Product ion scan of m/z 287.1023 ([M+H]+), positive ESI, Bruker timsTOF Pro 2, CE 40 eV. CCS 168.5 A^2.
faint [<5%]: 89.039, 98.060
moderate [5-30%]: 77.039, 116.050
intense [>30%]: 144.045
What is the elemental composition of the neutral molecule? C15H14N2O4
Annotated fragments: 144.045 C9H6NO+; 116.050 C8H6N+; 77.039 C6H5+
Which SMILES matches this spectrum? O=C(O)C1CCN(C(=O)c2cc(-c3ccccc3)no2)C1
